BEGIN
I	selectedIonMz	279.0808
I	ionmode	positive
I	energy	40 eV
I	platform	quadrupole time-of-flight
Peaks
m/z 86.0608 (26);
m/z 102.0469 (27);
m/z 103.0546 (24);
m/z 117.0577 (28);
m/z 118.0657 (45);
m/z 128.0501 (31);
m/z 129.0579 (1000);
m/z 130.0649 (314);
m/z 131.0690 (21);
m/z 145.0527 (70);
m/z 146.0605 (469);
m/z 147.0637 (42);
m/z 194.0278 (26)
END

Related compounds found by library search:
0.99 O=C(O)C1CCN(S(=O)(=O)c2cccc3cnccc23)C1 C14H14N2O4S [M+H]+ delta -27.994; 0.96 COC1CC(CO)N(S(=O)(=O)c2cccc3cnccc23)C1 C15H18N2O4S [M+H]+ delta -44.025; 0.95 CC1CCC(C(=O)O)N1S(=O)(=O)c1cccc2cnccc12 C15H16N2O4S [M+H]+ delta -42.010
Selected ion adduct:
[M+H]+
Possible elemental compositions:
C21H10O (+1.3 ppm), C7H13F3N2O6 (+3.4 ppm), C13H14N2O3S (+3.6 ppm), C12H17Cl2FN2 (-6.3 ppm), C14H15O4P (+9.8 ppm); 44 CHNOPSFCl formulas within 10 ppm
State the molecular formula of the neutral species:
C13H14N2O3S
Peak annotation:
129.0579 C9H7N+; 128.0501 C9H6N+
Anyone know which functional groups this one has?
sulfonamide; benzene ring; pyridine; morpholine
Candidate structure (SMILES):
O=S(=O)(c1cccc2cnccc12)N1CCOCC1
